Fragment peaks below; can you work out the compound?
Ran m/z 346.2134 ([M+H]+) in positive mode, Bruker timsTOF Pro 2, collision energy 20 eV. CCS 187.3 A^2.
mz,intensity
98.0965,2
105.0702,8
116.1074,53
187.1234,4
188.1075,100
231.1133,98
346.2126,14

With [M+H]+ as the ion type, we get M = 346.2134 - 1.0073 = 345.2061.
Exam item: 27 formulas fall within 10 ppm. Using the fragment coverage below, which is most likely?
C10H29FN7O3P +2.2 ppm, 97%
C19H27N3O3 +2.6 ppm, 100%
C9H25F2N9O3 +3.7 ppm, 97%
Equal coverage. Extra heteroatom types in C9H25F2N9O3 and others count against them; C19H27N3O3 stands (+2.6 ppm, RDBE 8).
With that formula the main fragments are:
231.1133 C13H15N2O2+, loss of C6H13NO
188.1075 C12H14NO+, loss of C7H14N2O2
187.1234 C12H15N2+, loss of C7H13NO3
116.1074 C6H14NO+, loss of C13H14N2O2
105.0702 C8H9+, loss of C11H19N3O3
The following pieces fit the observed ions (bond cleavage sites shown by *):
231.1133 *C(=O)NCc1ccccc1CN1CCCC1=O
188.1075 *Cc1ccccc1CN1CCCC1=O
116.1074 *N1CC(C)OC(C)C1
105.0702 *Cc1ccccc1C*
The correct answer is 2,6-dimethyl-N-({2-[(2-oxopyrrolidin-1-yl)methyl]phenyl}methyl)morpholine-4-carboxamide, C19H27N3O3, SMILES CC1CN(C(=O)NCc2ccccc2CN2CCCC2=O)CC(C)O1.
Any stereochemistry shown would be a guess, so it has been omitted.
